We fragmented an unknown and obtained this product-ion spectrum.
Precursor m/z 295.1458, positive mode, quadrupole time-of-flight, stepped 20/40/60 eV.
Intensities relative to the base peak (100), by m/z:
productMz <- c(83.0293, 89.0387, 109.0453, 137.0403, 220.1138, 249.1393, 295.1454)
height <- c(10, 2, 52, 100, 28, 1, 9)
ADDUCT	[M+H]+
FORMULA	C15H19FN2O3
SMILES	Cc1cc(C(=O)N2CCC(C)(NCC(=O)O)C2)ccc1F
